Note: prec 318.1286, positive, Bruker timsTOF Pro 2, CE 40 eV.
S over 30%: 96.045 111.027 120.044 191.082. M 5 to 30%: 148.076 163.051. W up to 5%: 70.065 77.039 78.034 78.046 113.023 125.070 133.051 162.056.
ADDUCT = [M+H]+
FORMULA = C16H19N3O2S
SMILES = s1c(C)ccc1CNC(=O)N1CCC(Oc2cccnc2)C1
NAME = N-[(5-methylthiophen-2-yl)methyl]-3-(pyridin-3-yloxy)pyrrolidine-1-carboxamide
